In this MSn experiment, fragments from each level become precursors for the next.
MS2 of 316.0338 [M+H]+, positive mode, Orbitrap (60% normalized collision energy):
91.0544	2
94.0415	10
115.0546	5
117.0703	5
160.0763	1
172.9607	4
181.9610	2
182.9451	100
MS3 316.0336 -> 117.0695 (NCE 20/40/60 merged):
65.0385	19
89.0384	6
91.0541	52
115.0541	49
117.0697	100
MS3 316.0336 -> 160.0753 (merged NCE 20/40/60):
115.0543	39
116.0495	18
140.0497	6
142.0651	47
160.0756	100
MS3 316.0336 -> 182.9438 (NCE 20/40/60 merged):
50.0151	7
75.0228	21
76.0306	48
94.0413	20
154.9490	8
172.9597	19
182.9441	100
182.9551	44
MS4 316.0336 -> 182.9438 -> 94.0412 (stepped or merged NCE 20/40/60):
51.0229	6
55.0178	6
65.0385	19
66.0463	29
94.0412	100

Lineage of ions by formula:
C16H15BrNO+ -(C7H6BrNO)-> C9H9+
C16H15BrNO+ -(C6H5Br)-> C10H10NO+
C16H15BrNO+ -(C9H11N)-> C7H4BrO+
Neutral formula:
C16H14BrNO
Name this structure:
2-(2-Bromobenzoyl)-1,2,3,4-tetrahydroisoquinoline
Write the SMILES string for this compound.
O=C(c1ccccc1Br)N1CCc2ccccc2C1
